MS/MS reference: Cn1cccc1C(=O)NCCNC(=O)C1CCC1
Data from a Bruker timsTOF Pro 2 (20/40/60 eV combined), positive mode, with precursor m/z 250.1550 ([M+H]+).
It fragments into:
strong (>30%): 108.0447
medium (5-30%): 80.0502 87.0558 169.0976
weak (<5%): 82.0657 125.1078 126.0921 151.0872
